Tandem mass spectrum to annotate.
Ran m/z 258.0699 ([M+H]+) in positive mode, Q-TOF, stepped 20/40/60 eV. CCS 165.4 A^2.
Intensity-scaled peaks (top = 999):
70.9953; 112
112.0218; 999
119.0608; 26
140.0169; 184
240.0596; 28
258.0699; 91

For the [M+H]+ case the neutral comes to 258.0699 - 1.0073 = 257.0626 Da.
Mass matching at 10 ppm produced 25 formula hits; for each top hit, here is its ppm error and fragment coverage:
C5H13ClFN7S +0.2 ppm, 98%
C13H11N3OS +1.3 ppm, 100%
C10H12FN3O2S -3.1 ppm, 98%
C11H16NO2PS -5.1 ppm, 96%
C12H16ClNOS -5.8 ppm, 96%
Equal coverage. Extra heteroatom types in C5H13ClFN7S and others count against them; C13H11N3OS stands (+1.3 ppm, RDBE 10).
Assigned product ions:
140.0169 C6H6NOS+, loss of C7H6N2
112.0218 C5H6NS+, loss of C8H6N2O
Pretty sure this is N#Cc1ccc(NC(=O)Cc2csc(C)n2)cc1 - formula checks out as C13H11N3OS.
